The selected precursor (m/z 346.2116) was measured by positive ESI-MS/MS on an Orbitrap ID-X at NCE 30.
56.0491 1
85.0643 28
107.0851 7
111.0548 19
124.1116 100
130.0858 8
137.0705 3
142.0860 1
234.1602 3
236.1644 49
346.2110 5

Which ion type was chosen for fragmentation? [M+H]+. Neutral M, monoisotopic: 345.2052. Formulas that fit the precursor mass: C19H27N3O3 (-2.7 ppm), C10H29FN7O3P (-3.0 ppm), C11H29ClFN7O2 (-3.5 ppm); 14 CHNOPSFCl formulas within 5 ppm. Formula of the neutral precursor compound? C19H27N3O3. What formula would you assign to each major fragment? 236.1644 C14H22NO2+; 130.0858 C6H12NO2+; 124.1116 C8H14N+; 111.0548 C5H7N2O+; 85.0643 C5H9O+. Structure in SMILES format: Cc1cnc(OCC23CCCC2CN(C(=O)C2CCCCO2)C3)nc1. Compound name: 5-methyl-2-{[2-(oxane-2-carbonyl)-octahydrocyclopenta[c]pyrrol-3a-yl]methoxy}pyrimidine.
